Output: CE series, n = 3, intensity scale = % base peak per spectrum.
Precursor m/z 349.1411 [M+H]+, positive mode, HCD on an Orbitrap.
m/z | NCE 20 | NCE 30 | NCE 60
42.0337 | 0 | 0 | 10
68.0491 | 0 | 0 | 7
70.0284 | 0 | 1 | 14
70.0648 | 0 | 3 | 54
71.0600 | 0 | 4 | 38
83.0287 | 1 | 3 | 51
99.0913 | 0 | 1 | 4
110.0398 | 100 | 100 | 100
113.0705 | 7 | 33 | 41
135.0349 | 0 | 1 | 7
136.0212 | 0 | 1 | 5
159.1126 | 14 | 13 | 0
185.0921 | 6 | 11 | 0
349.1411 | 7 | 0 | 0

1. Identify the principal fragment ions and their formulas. 185.0921 C8H13N2O3+; 159.1126 C7H15N2O2+; 113.0705 C5H9N2O+; 70.0648 C4H8N+; 70.0284 C3H4NO+; 42.0337 C2H4N+
2. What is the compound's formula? C15H17FN6O3
3. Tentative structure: CCOC(=O)N1CCN(C(=O)c2nnn(-c3ccc(F)cc3)n2)CC1
